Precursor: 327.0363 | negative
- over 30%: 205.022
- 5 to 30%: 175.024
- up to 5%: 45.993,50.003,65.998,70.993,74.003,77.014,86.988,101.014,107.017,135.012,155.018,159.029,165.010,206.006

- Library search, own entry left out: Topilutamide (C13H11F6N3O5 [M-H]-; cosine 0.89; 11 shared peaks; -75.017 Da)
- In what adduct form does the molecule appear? [M+Cl]-
- Enter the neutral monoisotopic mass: 292.0671
- Possible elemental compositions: C9H13F5N2OS (+0.1 ppm), C11H11F3N2O4 (-0.7 ppm), C7H18FN2O5PS (+3.7 ppm), C14H13FN2O2S (-4.4 ppm); 25 CHNOPSFCl formulas within 5 ppm
- Based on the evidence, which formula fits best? C11H11F3N2O4
- Elemental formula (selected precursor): C11H11ClF3N2O4-
- What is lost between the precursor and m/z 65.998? C8H11ClF3NO3
- Compound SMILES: c1([N+](=O)[O-])ccc(NC(=O)C(C)(C)O)cc1C(F)(F)F
- State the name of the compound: Hydroxyflutamide
- Instrument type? Orbitrap ID-X
- Collision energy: 60% (normalized)
